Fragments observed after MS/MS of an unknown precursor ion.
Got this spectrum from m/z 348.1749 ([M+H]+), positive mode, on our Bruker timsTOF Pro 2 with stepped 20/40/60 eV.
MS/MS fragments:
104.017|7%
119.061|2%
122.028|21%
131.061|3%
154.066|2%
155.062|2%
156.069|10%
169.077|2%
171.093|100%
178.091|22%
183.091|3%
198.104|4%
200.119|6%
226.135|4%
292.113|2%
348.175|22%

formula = C18H25N3O2S
groups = tertiary amine, pyridine
smiles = C1CC(c2c[nH]c3ncccc23)=CCN1CCS(=O)(=O)C(C)(C)C
name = 1-[2-(2-methylpropane-2-sulfonyl)ethyl]-4-{1H-pyrrolo[2,3-b]pyridin-3-yl}-1,2,3,6-tetrahydropyridine
